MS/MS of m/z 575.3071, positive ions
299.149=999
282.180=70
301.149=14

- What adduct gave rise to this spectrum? [2M+Na]+
- Theoretical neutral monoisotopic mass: 276.1586
- What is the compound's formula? C14H20N4O2
- Instrument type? Bruker timsTOF Pro 2
- Collision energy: 20 eV
- CCS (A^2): 236.3
